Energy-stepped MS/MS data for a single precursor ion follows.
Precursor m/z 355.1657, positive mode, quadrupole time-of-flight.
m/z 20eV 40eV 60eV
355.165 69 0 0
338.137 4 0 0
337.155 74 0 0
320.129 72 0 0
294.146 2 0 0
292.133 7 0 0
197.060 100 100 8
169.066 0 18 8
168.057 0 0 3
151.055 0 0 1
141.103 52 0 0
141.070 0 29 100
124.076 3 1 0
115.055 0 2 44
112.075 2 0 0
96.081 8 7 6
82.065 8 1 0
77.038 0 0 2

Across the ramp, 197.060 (C13H9O2+) is the base peak at the low end and 141.070 (C11H9+) at the high end.
Which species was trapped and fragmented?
[M+H]+
Assigned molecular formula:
C20H22N2O4
Tentative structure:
NC(=O)CC1(O)CCCN(C(=O)c2cccc(Oc3ccccc3)c2)C1
